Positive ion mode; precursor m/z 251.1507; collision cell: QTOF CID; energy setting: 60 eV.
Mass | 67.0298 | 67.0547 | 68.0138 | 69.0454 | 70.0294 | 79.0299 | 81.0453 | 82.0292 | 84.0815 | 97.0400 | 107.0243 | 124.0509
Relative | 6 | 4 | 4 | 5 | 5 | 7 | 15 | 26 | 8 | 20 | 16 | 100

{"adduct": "[M+H]+", "precursor_ion": "C12H19N4O2+", "fragments": "124.0509 C5H6N3O+, 107.0243 C5H3N2O+, 84.0815 C5H10N+, 82.0292 C4H4NO+, 81.0453 C4H5N2+", "formula": "C12H18N4O2", "rdbe": "6", "groups": "amide, morpholine, pyrazole", "smiles": "Cn1ncc(C(=O)N2CCOC3CCCC32)c1N"}
